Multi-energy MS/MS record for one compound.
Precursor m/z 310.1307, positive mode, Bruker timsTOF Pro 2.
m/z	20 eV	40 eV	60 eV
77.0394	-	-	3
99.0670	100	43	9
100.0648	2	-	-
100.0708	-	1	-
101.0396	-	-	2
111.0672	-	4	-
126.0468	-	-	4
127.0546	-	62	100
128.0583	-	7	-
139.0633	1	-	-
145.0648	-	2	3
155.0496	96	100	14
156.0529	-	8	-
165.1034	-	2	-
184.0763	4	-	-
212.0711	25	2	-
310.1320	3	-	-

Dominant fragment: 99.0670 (C3H7N4+) at low energy, 127.0546 (C10H7+) at high energy.
adduct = [M+H]+
formula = C16H15N5O2
name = N-(5-methyl-1H-1,2,4-triazol-3-yl)-2-[(naphthalen-2-yl)formamido]acetamide
smiles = c1cc(C(=O)NCC(=O)Nc2n[nH]c(C)n2)cc2ccccc12
